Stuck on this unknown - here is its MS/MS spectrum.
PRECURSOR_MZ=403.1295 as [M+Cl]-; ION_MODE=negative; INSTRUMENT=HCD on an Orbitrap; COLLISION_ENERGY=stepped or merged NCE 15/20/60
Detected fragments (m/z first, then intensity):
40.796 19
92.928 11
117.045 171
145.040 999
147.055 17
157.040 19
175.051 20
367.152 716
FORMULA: C18H20N6O3
SMILES: O=C(C(O)C(O)c1nc2ccccc2[nH]1)N1CCN(c2ncccn2)CC1
